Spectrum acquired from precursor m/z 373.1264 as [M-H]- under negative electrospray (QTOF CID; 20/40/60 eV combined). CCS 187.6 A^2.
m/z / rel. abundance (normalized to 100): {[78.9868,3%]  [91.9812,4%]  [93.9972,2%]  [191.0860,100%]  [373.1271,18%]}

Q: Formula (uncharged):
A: C16H26N2O4S2
Q: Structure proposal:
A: CCc1ccc(CS(=O)(=O)N2CCCCC2CNS(C)(=O)=O)cc1
Q: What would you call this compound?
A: N-({1-[(4-ethylphenyl)methanesulfonyl]piperidin-2-yl}methyl)methanesulfonamide
